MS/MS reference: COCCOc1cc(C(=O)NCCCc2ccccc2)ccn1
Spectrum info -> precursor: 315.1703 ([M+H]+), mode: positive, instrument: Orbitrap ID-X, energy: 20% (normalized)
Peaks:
59.0489:23[C3H7O+] 94.0648:2[C6H8N+] 122.0233:5[C6H4NO2+] 257.1280:100[C15H17N2O2+] 283.1438:15[C17H19N2O2+] 315.1698:44[C18H23N2O3+]
